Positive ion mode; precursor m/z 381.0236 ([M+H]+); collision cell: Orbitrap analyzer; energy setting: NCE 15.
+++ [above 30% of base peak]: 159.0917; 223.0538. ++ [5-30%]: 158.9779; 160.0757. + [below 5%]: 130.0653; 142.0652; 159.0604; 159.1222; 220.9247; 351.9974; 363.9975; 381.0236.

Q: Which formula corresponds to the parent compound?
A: C15H13ClN4O2S2
Q: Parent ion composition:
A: C15H14ClN4O2S2+
Q: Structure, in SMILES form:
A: c1(CCN)cn(S(=O)(=O)c2c(Cl)nc3sccn23)c2ccccc12
